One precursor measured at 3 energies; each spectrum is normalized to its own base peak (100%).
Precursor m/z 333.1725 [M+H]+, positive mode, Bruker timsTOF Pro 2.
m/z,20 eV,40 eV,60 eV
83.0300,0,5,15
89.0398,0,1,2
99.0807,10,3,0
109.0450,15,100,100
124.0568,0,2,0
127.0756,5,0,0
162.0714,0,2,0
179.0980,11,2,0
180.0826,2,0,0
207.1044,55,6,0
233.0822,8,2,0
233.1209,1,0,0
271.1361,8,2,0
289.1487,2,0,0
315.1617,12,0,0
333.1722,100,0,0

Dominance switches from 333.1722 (C17H22FN4O2+) to 109.0450 (C7H6F+) across the collision energy range.
Which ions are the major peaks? 315.1617 C17H20FN4O+; 207.1044 C10H12FN4+; 109.0450 C7H6F+. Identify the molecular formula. C17H21FN4O2. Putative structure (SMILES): Cc1c(NC(=O)C2CCCOC2C)nnn1Cc1ccccc1F.
